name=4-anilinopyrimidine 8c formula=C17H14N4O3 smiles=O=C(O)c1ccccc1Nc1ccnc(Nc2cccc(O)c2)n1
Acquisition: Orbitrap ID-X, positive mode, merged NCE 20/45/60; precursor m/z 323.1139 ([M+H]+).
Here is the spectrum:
strong (>30%): 278.0923 305.1031 323.1133
medium (5-30%): 120.0443 144.0443 162.0549 186.0662 237.0658
weak (<5%): 170.0713 171.0553 196.0504 264.0765
